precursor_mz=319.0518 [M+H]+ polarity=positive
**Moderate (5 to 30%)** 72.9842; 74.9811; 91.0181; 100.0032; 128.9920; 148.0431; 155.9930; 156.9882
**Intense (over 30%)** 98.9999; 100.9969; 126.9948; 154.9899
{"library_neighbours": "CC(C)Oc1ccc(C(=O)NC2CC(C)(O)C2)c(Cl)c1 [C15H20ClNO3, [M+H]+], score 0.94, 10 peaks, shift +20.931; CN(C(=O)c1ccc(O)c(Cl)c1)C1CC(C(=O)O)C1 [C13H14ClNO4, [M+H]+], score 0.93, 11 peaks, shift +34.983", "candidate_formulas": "C11H7FN8OS (-0.7 ppm), C12H15ClN2O4S (+1.3 ppm), C9H16ClFN2O5S (-2.3 ppm), C16H6F4N2O (+9.1 ppm); 88 CHNOPSFCl formulas within 10 ppm", "formula": "C12H15ClN2O4S", "groups": "amide, phenol, sulfonamide, benzene ring, aryl chloride", "smiles": "O=C(NCCN1CCCS1(=O)=O)c1ccc(O)c(Cl)c1", "instrument": "Bruker timsTOF Pro 2", "collision_energy": "60 eV", "ccs": "168.8"}
